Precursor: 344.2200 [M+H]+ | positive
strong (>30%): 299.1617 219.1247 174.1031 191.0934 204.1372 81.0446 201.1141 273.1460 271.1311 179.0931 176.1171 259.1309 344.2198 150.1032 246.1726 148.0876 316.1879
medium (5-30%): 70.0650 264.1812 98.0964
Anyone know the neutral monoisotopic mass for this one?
343.2121
Which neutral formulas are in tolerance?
C17H25N7O (+1.9 ppm), C13H31ClFN5O2 (-6.7 ppm), C11H30ClN7O3 (+8.3 ppm), C18H30FNO4 (-9.2 ppm), C17H30FN3OS (+9.8 ppm); 24 CHNOPSFCl formulas within 10 ppm
What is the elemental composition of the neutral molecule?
C17H25N7O
Compound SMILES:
Cc1nc(C(=O)NCc2cc[nH]n2)nc(N2CCC(N(C)C)C2)c1C
Instrument:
Bruker timsTOF Pro 2
Collision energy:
40 eV
CCS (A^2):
186.7
